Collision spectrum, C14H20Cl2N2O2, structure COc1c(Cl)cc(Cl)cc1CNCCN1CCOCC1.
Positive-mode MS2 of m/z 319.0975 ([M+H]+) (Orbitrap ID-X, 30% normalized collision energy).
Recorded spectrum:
114.091	999
232.029	183
188.987	143
319.097	34
180.984	23
